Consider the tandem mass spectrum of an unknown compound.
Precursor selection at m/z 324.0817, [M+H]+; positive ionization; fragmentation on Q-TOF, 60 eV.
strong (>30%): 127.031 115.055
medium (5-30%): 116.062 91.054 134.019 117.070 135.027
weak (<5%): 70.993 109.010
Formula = C14H14FN3O3S
Smiles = Cc1[nH]nc(C(=O)NC2CCS(=O)(=O)c3ccccc32)c1F
